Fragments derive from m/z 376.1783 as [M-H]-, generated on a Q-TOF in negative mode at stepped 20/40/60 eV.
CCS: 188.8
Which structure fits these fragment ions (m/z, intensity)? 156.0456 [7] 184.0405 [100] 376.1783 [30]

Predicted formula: C21H23N5O2
What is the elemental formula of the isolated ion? C21H22N5O2-
Can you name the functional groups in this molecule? amide, benzene ring, pyridine, piperidine
Translate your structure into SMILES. CN(C(=O)Cc1cc2ccccc2[nH]c1=O)C1CCCN(c2cccnn2)C1
Name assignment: N-methyl-2-(2-oxo-1,2-dihydroquinolin-3-yl)-N-[1-(pyridazin-3-yl)piperidin-3-yl]acetamide
